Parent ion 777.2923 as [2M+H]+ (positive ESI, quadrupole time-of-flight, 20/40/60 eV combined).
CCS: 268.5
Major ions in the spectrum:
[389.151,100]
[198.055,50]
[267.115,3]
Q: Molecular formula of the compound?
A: C23H20N2O4
Q: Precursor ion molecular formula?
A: C46H41N4O8+
Q: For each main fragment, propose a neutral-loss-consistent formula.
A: 389.151 C23H21N2O4+; 198.055 C12H8NO2+
Q: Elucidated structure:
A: O1COc2cc(C3CCCN3C(=O)c3ccc(Oc4cccnc4)cc3)ccc21
Q: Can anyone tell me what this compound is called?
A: 3-{4-[2-(1,3-dioxaindan-5-yl)pyrrolidine-1-carbonyl]phenoxy}pyridine
